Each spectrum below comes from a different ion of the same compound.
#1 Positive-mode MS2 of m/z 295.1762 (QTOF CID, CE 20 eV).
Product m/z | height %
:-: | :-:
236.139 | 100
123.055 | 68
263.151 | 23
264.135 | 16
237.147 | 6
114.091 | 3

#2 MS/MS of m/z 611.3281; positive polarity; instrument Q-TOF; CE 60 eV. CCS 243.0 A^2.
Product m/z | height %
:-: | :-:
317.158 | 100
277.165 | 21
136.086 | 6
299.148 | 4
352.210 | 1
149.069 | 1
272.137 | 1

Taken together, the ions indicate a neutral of 294.1689 from 295.1762 as [M+H]+, 294.1694 from 611.3281 as [2M+Na]+.
formula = C14H22N4O3
fragments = from the [2M+Na]+ precursor, 317.158 C14H22N4NaO3+, 299.148 C14H20N4NaO2+, 136.086 C7H10N3+
smiles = CCn1cc(C(=O)N2CCCC2(COC)C(=O)NC)cn1
